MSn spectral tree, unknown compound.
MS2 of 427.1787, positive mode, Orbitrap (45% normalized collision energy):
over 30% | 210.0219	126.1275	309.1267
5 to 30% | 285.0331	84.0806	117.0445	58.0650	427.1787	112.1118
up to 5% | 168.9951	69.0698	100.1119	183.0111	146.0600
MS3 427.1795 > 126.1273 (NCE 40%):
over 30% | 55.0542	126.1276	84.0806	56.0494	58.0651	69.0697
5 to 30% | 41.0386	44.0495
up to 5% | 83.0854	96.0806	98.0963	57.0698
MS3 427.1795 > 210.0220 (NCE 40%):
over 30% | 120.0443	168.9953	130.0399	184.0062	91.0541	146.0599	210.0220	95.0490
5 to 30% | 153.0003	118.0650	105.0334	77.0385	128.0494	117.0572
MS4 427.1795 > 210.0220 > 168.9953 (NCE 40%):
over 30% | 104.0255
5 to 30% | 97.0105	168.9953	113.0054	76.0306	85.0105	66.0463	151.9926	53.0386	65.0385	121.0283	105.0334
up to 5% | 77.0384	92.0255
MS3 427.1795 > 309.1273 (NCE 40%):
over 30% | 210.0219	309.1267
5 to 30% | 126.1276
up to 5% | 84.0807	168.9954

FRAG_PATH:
C22H27N4O3S+ -(C14H11N3O3S)-> C8H16N+
adduct	[M+H]+
formula	C22H26N4O3S
name	N-[2-(4-METHYLPIPERIDIN-1-YL)ETHYL]-2-(3-PHENYL-1,2,4-OXADIAZOL-5-YL)BENZENE-1-SULFONAMIDE
smiles	c1(-c2ccccc2)noc(-c2ccccc2S(=O)(=O)NCCN2CCC(C)CC2)n1
